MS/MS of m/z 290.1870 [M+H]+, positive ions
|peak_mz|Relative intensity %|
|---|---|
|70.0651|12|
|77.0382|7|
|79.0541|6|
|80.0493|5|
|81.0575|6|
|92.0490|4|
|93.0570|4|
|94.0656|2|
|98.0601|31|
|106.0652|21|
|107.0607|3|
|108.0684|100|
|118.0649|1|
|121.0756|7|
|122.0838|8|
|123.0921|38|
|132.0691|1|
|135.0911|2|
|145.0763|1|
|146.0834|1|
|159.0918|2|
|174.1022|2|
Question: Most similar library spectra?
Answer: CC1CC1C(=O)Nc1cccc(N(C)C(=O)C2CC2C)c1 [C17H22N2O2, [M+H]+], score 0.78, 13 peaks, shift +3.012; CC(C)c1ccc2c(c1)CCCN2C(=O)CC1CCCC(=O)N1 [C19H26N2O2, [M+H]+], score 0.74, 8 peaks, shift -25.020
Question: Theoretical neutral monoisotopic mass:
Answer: 289.1790
Question: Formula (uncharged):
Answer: C16H23N3O2
Question: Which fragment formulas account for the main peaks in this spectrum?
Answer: 123.0921 C7H11N2+; 122.0838 C7H10N2+; 121.0756 C7H9N2+; 106.0652 C7H8N+; 98.0601 C5H8NO+; 81.0575 C5H7N+; 77.0382 C6H5+; 70.0651 C4H8N+
Question: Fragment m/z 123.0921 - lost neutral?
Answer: C9H13NO2
Question: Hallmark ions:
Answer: 77.0382 = phenyl
Question: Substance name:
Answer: (2R)-N-{3-[methyl(propan-2-yl)amino]phenyl}-6-oxopiperidine-2-carboxamide
Question: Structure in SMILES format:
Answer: C1(C(=O)Nc2cccc(N(C)C(C)C)c2)CCCC(=O)N1
Question: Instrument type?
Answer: Bruker timsTOF Pro 2
Question: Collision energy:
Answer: 60 eV
Question: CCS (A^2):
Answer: 177.4
